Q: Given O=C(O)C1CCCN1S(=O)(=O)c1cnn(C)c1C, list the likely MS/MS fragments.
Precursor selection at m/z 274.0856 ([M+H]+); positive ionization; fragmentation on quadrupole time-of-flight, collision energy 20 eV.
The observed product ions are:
70.0660,0.03|97.0769,0.12|150.0228,0.09|159.0230,0.92|228.0809,0.79|
274.0870,1.00
CCS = 157.5
